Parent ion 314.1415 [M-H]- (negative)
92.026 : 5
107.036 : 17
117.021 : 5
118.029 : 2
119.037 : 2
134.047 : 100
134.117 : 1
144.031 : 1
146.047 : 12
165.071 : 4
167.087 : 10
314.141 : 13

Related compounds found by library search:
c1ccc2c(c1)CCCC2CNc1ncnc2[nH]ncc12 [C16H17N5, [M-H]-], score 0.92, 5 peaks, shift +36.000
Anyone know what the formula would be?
C19H17N5
Fragment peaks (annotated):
167.087 C13H11-; 165.071 C13H9-; 146.047 C6H4N5-; 134.047 C5H4N5-; 117.021 C5HN4-
Which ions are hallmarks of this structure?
134.047 = deprotonated adenine
SMILES:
c1ccc(C(CNc2ncnc3nc[nH]c23)c2ccccc2)cc1
Name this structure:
N-(2,2-diphenylethyl)-7H-purin-6-amine
Instrument:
Bruker timsTOF Pro 2
Energy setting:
20/40/60 eV combined
CCS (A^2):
181.1
